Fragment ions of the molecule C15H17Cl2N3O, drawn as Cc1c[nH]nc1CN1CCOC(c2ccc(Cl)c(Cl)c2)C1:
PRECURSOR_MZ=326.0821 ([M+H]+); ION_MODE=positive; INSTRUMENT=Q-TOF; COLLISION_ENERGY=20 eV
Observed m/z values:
95.061: 43
138.103: 4
232.029: 58
253.030: 2
265.030: 19
326.083: 100
Ion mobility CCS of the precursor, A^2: 180.0
